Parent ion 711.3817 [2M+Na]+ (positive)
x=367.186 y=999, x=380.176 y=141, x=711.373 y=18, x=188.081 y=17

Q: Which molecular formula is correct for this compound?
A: C17H24N6O2
Q: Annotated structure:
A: CC(C)(C)n1nccc1NC(=O)NC1(c2ncccn2)CCOCC1
Q: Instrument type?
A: Bruker timsTOF Pro 2
Q: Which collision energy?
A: 20 eV
Q: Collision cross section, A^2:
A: 269.4
